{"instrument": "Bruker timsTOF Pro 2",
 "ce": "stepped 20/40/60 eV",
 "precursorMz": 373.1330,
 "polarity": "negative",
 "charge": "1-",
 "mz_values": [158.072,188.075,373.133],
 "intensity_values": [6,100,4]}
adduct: [M-H]-
formula: C18H22N4O3S
precursor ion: C18H21N4O3S-
fragments: 188.075 C8H14NO2S-, 158.072 C9H8N3-
smiles: O=C(Nc1ccn(-c2ccccc2)n1)N1CCC2(CCC2)S(=O)(=O)CC1
